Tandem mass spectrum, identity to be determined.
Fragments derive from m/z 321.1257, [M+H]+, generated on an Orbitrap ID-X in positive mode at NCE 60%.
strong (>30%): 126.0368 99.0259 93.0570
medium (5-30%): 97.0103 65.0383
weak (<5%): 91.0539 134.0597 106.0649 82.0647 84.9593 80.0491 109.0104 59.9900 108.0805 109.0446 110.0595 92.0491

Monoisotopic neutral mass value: 320.1195
Precursor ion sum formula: C16H21N2O3S+
Assign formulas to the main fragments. 126.0368 C6H8NS+, 99.0259 C5H7S+, 93.0570 C6H7N+
Give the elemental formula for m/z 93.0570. C6H7N+
Neutral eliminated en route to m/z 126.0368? C10H13NO3
Which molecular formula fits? C16H20N2O3S
Equivalents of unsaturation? 8
Substructure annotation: alcohol; urea; benzene ring; thiophene
Candidate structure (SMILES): Cc1ccccc1NC(=O)NCC(OCCO)c1cccs1
